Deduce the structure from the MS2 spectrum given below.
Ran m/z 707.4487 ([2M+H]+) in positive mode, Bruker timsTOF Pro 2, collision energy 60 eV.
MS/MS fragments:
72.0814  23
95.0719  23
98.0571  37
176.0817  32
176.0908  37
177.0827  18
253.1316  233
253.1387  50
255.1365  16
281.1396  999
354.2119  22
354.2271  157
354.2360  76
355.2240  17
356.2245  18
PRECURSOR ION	C40H55N10O2+
FRAGMENTS	354.2271 C20H28N5O+, 281.1396 C16H17N4O+, 176.0817 C9H10N3O+
FORMULA	C20H27N5O
GROUPS	amide; tertiary amine; benzene ring; pyrrolidine
SMILES	CCN(CC)Cc1cccc(NC(=O)c2ccc(N3CCCC3)nn2)c1
NAME	N-{3-[(diethylamino)methyl]phenyl}-6-(pyrrolidin-1-yl)pyridazine-3-carboxamide
